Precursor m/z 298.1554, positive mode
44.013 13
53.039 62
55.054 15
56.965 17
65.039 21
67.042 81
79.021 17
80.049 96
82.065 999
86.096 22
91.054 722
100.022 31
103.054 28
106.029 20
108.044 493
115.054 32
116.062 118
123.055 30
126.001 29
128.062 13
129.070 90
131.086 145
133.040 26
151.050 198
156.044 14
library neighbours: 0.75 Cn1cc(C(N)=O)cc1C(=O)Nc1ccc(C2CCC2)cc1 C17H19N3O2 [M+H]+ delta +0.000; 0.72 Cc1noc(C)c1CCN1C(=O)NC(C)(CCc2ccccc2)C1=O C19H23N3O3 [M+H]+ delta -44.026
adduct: [M+H]+
candidate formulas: C8H21FN7O2P (+1.0 ppm), C17H19N3O2 (+1.3 ppm), C12H22F3N3S (-1.8 ppm), C9H23N5O4S (+3.5 ppm); 12 CHNOPSFCl formulas within 5 ppm
formula: C17H19N3O2
precursor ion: C17H20N3O2+
smiles: c1cccc(C2CC2CNC(=O)c2cc(C(N)=O)cn2C)c1
instrument: Orbitrap ID-X
collision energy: NCE 60
